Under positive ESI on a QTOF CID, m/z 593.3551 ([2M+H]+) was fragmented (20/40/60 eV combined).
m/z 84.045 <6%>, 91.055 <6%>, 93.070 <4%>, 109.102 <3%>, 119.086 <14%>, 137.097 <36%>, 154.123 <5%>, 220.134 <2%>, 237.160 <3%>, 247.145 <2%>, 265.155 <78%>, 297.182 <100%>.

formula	C15H24N2O4
smiles	COC(=O)CCC1NC(=O)C(CC2CCCC2)CNC1=O
